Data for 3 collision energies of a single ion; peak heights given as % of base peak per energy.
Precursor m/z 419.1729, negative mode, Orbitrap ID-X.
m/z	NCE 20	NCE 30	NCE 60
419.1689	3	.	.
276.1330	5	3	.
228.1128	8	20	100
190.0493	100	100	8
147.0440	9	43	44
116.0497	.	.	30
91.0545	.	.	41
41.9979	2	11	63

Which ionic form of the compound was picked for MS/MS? [M-H]-. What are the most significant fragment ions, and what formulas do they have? 41.9979 CNO-. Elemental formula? C23H24N4O4. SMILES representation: O=C(O)C(Cc1ccccc1)NC(=O)N1CCN(C(=O)c2c[nH]c3ccccc23)CC1.
